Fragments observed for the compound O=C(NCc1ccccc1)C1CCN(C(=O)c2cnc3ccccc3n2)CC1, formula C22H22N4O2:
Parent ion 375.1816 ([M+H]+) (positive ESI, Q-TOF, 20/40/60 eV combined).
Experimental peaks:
mz,intensity,formula
91.055,366,C7H7+
102.034,103,
129.045,912,C8H5N2+
157.040,106,C9H5N2O+
201.139,113,C13H17N2+
240.114,322,C14H14N3O+
268.109,207,C15H14N3O2+
375.182,999,C22H23N4O2+
